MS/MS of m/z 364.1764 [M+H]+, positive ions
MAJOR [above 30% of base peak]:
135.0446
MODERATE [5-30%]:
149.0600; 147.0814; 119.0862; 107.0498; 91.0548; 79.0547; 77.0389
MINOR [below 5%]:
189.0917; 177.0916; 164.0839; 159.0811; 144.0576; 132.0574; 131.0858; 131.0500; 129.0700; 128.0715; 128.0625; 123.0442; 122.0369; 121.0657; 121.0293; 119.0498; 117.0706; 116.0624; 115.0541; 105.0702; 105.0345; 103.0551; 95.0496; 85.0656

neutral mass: 363.1682
formula: C19H25NO6
fragments: 135.0446 C8H7O2+, 119.0862 C9H11+, 91.0548 C7H7+
diagnostic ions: 91.0548 = benzyl/tropylium, 77.0389 = phenyl
smiles: CC1(C)Cc2cccc(OCC(=O)N(CC(=O)O)C3CCOCC3)c2O1
instrument: Bruker timsTOF Pro 2
collision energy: 60 eV
ccs: 187.4
